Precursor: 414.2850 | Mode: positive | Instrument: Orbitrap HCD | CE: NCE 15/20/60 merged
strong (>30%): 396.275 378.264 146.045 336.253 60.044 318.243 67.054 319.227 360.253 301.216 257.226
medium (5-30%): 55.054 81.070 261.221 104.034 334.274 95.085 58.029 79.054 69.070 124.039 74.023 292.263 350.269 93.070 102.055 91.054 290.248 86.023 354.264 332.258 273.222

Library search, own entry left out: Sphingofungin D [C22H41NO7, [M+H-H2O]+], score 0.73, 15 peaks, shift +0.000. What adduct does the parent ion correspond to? [M+H-H2O]+. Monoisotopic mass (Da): 431.2883. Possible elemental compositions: C22H41NO7 (0.0 ppm), C19H41F3N3O2P (-1.3 ppm), C23H45NO2S2 (-2.0 ppm), C21H36F3N5O (+2.5 ppm), C23H37N5O3 (-3.1 ppm); 16 CHNOPSFCl formulas within 5 ppm. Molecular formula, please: C22H41NO7. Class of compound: Lipids and lipid-like molecules > Fatty Acyls > Fatty acids and conjugates. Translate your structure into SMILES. CCCCCCC(O)CCCCCCC=CC(O)C(OC(C)=O)C(O)C(N)C(=O)O. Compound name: Fumifungin. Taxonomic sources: Aspergillus fumigatus.
